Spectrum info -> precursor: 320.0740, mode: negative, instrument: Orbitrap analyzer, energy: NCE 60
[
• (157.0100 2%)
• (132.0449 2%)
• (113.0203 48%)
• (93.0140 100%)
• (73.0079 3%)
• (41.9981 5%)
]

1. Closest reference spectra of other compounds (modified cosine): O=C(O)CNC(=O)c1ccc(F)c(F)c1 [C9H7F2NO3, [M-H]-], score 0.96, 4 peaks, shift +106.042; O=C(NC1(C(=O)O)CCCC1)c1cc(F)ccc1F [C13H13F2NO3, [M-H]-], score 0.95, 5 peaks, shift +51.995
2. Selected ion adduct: [M-H]-
3. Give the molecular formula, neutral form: C16H13F2NO4
4. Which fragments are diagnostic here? 41.9981 = cyanate
5. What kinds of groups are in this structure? carboxylic acid; amide; methoxy; benzene ring; aryl fluoride
6. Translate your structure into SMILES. c1cc(CNC(=O)c2cc(F)ccc2F)cc(OC)c1C(=O)O
